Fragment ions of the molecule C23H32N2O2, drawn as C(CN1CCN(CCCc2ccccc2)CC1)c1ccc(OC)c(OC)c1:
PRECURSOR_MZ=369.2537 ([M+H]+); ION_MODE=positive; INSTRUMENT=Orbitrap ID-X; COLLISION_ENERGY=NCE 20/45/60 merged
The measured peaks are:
peak_list <- data.frame(mz = c(70.0650, 79.0541, 91.0541, 98.0837, 103.0542, 105.0698, 120.0570, 121.0647, 133.0648, 134.0726, 135.0440, 135.0804, 150.0675, 165.0911, 217.1704, 369.2535),
  int = c(265, 40, 44, 34, 35, 125, 23, 27, 85, 72, 46, 39, 408, 1000, 258, 546),
  label = c("C4H8N+", "C6H7+", "C7H7+", "C5H10N2+", "C8H7+", "C8H9+", "C8H8O+", "C8H9O+", "C9H9O+", "C9H10O+", "C8H7O2+", "C9H11O+", "C9H10O2+", "C10H13O2+", "C14H21N2+", "C23H33N2O2+"))
